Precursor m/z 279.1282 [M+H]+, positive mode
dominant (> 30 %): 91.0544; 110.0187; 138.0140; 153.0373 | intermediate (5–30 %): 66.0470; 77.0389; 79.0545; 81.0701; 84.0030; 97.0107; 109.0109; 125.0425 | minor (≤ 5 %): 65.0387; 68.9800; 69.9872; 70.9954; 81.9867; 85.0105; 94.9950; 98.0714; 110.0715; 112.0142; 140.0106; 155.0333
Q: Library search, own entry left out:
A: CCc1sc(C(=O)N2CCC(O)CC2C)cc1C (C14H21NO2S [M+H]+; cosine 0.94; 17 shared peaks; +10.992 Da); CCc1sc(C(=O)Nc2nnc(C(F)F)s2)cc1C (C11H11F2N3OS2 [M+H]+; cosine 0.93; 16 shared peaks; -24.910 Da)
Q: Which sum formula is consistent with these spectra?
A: C13H18N4OS
Q: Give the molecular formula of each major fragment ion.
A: 153.0373 C8H9OS+; 125.0425 C7H9S+; 110.0187 C6H6S+; 109.0109 C6H5S+; 98.0714 C4H8N3+; 97.0107 C5H5S+; 94.9950 C5H3S+
Q: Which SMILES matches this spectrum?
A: CCc1sc(C(=O)NCc2nnc(C)n2C)cc1C
Q: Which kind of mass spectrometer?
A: Bruker timsTOF Pro 2
Q: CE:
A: 60 eV
Q: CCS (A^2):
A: 170.4
